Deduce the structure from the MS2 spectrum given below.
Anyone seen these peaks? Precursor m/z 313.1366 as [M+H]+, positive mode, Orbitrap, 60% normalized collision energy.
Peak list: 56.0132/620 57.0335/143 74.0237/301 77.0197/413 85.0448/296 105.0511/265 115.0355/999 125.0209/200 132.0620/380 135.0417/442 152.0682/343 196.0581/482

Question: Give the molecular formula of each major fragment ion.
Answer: 196.0581 C7H9F3NO2+; 115.0355 C6H5F2+; 56.0132 C2H2NO+
Question: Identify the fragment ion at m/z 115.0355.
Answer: C6H5F2+
Question: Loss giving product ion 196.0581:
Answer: C5H11NO2
Question: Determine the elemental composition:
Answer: C12H19F3N2O4
Question: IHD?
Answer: 3
Question: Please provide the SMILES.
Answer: O=C(NCC1COCCO1)N1CCC(O)(C(F)(F)F)CC1
